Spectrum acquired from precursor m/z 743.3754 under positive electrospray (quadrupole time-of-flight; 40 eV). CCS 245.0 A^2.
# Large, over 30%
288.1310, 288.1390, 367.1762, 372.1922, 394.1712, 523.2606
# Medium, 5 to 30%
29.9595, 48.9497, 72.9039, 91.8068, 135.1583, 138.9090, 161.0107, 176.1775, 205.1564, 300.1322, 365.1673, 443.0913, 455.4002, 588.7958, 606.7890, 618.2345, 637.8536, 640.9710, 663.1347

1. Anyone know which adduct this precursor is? [2M+H]+
2. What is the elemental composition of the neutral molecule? C20H25N3O4
3. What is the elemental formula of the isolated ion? C40H51N6O8+
4. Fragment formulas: 372.1922 C20H26N3O4+
5. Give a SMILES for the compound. C(=O)(Cc1c(C)noc1C)Nc1ccc2c(c1)N(C(=O)C(C)(C)C)CCO2
